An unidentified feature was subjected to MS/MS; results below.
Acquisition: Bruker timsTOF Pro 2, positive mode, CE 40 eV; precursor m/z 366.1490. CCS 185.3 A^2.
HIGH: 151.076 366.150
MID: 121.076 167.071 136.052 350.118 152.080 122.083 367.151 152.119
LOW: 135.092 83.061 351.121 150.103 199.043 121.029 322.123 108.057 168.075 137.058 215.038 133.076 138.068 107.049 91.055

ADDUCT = [M+H]+
FORMULA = C17H23N3O4S
SMILES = COc1cc(C)c(S(=O)(=O)NCC2CCn3ccnc3C2)cc1OC
